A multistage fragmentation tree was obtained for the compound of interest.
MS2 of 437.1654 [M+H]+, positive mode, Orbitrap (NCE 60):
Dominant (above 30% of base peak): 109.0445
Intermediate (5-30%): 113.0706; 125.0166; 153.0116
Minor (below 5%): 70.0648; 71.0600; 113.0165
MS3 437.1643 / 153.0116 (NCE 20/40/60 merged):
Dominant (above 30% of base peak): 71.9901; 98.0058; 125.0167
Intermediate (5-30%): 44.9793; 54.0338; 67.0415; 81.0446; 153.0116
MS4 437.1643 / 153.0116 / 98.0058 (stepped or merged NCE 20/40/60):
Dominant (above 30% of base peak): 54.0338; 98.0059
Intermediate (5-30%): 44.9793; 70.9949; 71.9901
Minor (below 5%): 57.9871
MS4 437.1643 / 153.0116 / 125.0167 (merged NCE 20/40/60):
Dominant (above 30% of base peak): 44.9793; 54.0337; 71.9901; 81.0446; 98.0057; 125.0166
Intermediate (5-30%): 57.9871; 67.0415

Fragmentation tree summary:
C20H26FN4O4S+, minus C14H21FN2O3 gives C6H5N2OS+, minus C2HNO gives C4H4NS+
C20H26FN4O4S+, minus C14H21FN2O3 gives C6H5N2OS+, minus CO gives C5H5N2S+
Question: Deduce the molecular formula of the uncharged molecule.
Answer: C20H25FN4O4S
Question: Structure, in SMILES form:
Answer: CCOC(=O)N1CCN(C(=O)CSc2ncc(CO)n2Cc2ccc(F)cc2)CC1
